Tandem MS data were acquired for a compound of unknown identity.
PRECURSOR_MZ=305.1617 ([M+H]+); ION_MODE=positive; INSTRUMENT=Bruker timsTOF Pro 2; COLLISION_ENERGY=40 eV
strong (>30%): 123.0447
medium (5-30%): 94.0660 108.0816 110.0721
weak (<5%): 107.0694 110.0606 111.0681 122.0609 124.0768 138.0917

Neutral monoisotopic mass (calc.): 304.1535
What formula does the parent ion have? C15H21N4O3+
What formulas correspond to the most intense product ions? 123.0447 C7H7O2+; 110.0721 C5H8N3+; 110.0606 C6H8NO+; 108.0816 C7H10N+; 94.0660 C6H8N+
Calculated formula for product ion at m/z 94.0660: C6H8N+
Neutral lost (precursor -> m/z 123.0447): C8H14N4O
Elemental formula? C15H20N4O3
Unsaturation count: 8
Structural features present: amide, methoxy, pyrrolidine, furan
Structure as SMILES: COC1CN(C(=O)c2oc(C)cc2C)CC1c1cn(C)nn1
Title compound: 4-[(3S,4S)-1-(3,5-dimethylfuran-2-carbonyl)-4-methoxypyrrolidin-3-yl]-1-methyl-1H-1,2,3-triazole
